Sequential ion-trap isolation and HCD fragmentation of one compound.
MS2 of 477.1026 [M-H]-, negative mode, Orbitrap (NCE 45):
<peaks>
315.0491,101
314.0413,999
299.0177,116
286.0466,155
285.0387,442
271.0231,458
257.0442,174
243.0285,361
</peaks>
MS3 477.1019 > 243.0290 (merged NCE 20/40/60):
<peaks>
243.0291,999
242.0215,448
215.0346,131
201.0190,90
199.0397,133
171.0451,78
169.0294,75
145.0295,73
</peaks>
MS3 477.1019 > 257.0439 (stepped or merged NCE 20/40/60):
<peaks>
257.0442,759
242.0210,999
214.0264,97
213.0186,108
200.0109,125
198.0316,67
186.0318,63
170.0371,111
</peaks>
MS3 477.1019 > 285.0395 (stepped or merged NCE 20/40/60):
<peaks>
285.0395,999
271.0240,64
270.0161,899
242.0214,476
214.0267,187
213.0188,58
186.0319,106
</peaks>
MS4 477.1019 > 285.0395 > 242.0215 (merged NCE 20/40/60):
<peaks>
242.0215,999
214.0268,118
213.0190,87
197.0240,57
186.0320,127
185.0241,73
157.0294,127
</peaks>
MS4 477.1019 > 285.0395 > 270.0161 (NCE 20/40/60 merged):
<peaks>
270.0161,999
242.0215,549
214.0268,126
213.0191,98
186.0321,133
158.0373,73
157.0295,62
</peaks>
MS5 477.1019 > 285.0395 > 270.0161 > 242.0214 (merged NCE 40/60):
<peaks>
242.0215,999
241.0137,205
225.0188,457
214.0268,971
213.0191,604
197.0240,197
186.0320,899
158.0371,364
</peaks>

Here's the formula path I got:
C22H21O12- -(C8H12O7)-> C14H9O5-
C22H21O12- -(C7H12O6)-> C15H9O6- -(C2H3O)-> C13H6O5-
C22H21O12- -(C7H12O6)-> C15H9O6- -(CH3)-> C14H6O6- -(CO)-> C13H6O5-
Give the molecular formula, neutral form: C22H22O12
NP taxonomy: Shikimates and Phenylpropanoids; Flavonoids; Flavonols
Proposed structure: Oc1cc(O)cc2oc(-c3ccc(O)c(OC)c3)c(OC3OC(CO)C(O)C(O)C3O)c(=O)c12
Q: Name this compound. Isorhamnetin 3-galactoside
